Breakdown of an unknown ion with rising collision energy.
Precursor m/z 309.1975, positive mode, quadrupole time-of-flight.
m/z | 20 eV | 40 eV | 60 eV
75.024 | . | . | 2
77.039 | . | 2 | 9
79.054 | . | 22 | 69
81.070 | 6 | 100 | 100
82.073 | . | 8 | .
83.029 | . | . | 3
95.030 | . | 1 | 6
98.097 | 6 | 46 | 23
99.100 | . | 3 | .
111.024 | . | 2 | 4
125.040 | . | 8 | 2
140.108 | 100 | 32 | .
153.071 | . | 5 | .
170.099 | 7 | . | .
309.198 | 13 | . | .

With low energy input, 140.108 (C8H14NO+) is the prominent product ion; with high energy input, 81.070 (C6H9+) is.
Q: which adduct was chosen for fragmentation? [M+H]+
Annotate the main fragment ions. 140.108 C8H14NO+, 98.097 C6H12N+, 81.070 C6H9+, 79.054 C6H7+
What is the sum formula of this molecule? C17H25FN2O2
Annotated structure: CC(=O)NC1CCC(NC(C)COc2ccc(F)cc2)CC1
